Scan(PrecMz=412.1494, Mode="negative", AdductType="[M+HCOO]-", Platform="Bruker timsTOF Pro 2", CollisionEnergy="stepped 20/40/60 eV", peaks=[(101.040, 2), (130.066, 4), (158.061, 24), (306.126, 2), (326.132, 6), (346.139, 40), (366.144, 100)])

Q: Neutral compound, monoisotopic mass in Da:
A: 367.1508
Q: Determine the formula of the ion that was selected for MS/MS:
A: C19H21F3N3O4-
Q: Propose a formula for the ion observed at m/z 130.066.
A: C9H8N-
Q: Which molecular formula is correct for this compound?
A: C18H20F3N3O2
Q: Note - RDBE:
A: 9
Q: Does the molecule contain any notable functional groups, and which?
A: amide; tertiary amine; benzene ring; pyridine; piperidine; trifluoromethyl
Q: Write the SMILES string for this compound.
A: Cn1cc(C(=O)NC2CCCN(CC(F)(F)F)C2)c2ccccc2c1=O
Q: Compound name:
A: 2-methyl-1-oxo-N-[1-(2,2,2-trifluoroethyl)piperidin-3-yl]-1,2-dihydroisoquinoline-4-carboxamide
